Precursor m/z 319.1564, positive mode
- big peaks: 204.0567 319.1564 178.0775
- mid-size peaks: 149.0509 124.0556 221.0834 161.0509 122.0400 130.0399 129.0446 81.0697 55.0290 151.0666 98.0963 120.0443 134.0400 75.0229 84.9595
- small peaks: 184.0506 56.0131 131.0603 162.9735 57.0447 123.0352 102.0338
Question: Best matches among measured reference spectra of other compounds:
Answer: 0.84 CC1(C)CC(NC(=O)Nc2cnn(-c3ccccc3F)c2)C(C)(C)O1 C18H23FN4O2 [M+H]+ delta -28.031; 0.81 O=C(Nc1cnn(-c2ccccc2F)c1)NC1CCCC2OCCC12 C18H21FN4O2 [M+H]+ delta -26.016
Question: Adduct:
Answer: [M+H]+
Question: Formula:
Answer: C16H19FN4O2
Question: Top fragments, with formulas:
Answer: 221.0834 C10H10FN4O+; 204.0567 C10H7FN3O+; 178.0775 C9H9FN3+
Question: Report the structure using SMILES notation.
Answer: O=C(Nc1cnn(-c2ccccc2F)c1)NC1CCC(O)CC1
Question: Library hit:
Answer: 3-[1-(2-fluorophenyl)-1H-pyrazol-4-yl]-1-[(1r,4r)-4-hydroxycyclohexyl]urea
Question: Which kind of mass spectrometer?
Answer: Orbitrap ID-X, MSn scans merged into one pseudo-MS2
Question: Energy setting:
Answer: stepped or merged NCE 20/30/40/60
